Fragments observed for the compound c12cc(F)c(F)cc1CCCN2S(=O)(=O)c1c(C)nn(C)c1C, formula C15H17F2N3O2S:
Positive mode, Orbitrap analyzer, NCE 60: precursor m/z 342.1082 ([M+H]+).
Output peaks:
# Big peaks (> 30 %)
110.0836 [C6H10N2+], 168.0620 [C9H8F2N+]
# Mid-size peaks (5–30 %)
56.0492 [C3H6N+], 94.0648 [C6H8N+], 95.0600 [C5H7N2+], 109.0757 [C6H9N2+], 111.0914 [C6H11N2+], 169.0698
# Small peaks (≤ 5 %)
42.0337 [C2H4N+], 53.0384, 66.0335, 70.0648, 125.0707, 126.0787, 154.0461 [C8H6F2N+], 175.0537 [C6H11N2O2S+]
